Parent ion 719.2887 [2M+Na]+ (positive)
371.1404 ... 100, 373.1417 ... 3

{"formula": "C18H24N2O3S", "precursor_ion": "C36H48N4NaO6S2+", "instrument": "Bruker timsTOF Pro 2", "collision_energy": "60 eV", "ccs": "267.4"}
